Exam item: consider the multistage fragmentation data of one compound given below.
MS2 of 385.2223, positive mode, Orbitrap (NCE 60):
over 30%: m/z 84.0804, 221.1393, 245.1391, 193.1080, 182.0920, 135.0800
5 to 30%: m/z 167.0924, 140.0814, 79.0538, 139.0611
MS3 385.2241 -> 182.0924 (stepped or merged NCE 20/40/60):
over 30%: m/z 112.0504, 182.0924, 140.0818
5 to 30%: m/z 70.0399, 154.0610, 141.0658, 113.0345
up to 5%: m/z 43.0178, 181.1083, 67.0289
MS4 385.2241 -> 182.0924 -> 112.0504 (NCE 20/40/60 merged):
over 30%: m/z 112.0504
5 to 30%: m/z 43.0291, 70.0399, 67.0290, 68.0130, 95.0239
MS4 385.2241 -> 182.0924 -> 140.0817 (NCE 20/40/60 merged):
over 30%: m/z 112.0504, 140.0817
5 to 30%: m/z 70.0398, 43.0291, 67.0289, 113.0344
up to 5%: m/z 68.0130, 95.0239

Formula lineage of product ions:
C21H29N4O3+ -(C13H17NO)-> C8H12N3O2+ -(C2H2O)-> C6H10N3O+
Adduct	[M+H]+
Formula	C21H28N4O3
Name	N-[1-ETHYL-6-OXO-5-(PIPERIDIN-1-YL)-1,6-DIHYDROPYRIDAZIN-4-YL]-2-(4-ETHYLPHENOXY)ACETAMIDE
Smiles	CCc1ccc(OCC(=O)Nc2cnn(CC)c(=O)c2N2CCCCC2)cc1
